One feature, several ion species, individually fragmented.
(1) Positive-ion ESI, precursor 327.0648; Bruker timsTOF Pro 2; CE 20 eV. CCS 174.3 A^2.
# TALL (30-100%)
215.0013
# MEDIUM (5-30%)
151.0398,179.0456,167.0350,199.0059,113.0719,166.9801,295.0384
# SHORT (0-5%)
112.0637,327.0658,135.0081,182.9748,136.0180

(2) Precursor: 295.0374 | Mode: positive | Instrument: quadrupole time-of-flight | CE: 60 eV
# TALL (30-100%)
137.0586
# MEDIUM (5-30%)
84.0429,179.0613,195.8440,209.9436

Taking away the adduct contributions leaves 326.0575 from 327.0648 as [M+H]+; 326.0563 from 295.0374 as [M+H-CH3OH]+.
Q: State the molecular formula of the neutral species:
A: C13H14N2O6S
Q: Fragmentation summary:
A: from the [M+H]+ precursor, 215.0013 C8H7O5S+, 199.0059 C8H7O4S+, 166.9801 C7H3O3S+, 151.0398 C8H7O3+, 113.0719 C5H9N2O+
Q: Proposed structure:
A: COC(=O)c1cc(S(=O)(=O)Nc2c(C)noc2C)ccc1O
